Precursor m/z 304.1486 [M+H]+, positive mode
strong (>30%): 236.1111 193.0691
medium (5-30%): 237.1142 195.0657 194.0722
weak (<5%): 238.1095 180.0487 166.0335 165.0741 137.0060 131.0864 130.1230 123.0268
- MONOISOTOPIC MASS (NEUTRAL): 303.1405
- Formula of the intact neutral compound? C16H21N3OS
- Peak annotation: 236.1111 C13H18NOS+, 193.0691 C11H13OS+
- How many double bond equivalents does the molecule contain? 8
- SMILES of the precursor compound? CCC1CCc2sc(C(=O)NCCn3ccnc3)cc2C1
- Instrument: Bruker timsTOF Pro 2
- Collision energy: 40 eV
- Collision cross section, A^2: 180.2
